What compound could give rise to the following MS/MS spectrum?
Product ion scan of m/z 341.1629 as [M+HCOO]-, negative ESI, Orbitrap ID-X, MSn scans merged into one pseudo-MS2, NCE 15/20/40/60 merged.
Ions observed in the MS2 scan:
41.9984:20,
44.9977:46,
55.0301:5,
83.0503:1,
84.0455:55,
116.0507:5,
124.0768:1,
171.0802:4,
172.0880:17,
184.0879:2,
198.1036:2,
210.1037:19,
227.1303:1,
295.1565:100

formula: C17H20N4O
smiles: O=C(NC1CCc2nnc(Cc3ccccc3)n2C1)C1CC1
